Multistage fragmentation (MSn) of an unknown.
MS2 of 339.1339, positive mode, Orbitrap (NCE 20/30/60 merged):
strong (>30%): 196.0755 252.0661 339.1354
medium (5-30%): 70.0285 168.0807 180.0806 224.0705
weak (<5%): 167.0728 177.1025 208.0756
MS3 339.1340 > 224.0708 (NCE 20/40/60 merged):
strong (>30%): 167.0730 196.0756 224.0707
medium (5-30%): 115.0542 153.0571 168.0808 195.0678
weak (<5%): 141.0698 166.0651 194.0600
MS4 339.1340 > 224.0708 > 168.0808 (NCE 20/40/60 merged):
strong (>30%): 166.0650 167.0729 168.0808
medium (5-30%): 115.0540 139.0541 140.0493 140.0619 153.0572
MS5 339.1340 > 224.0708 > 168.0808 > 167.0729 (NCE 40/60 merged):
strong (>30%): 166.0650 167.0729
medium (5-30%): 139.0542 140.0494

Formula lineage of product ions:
C19H19N2O4+ -(C5H9NO2)-> C14H10NO2+ -(C2O2)-> C12H10N+ -(H)-> C12H9N+
Adduct: [M+H]+
Formula: C19H18N2O4
Smiles: CN1C(=O)c2ccccc2Oc2ccc(C(=O)N3CCOCC3)cc21
